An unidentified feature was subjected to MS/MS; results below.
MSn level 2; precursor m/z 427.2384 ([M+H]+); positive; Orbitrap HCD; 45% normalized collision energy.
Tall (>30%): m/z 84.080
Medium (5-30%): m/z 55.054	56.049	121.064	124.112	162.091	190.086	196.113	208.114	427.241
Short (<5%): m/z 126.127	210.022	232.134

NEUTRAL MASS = 426.2319
PRECURSOR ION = C25H32FN2O3+
FORMULA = C25H31FN2O3
GROUPS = amide; methoxy; tertiary amine; benzene ring; piperidine; aryl fluoride
SMILES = COc1cccc(CC(=O)N2CCC(N3CCC(Oc4ccccc4F)CC3)CC2)c1
